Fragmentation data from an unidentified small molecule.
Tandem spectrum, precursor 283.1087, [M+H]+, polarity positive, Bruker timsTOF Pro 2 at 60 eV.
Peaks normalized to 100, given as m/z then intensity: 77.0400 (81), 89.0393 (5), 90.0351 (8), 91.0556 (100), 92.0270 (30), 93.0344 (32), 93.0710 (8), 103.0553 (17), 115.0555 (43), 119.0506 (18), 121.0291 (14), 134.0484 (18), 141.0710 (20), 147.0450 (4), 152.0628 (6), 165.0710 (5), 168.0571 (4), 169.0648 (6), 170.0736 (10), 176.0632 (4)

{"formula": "C16H14N2O3", "smiles": "c1(OCCOc2ccccc2)cccc(-c2nnco2)c1"}
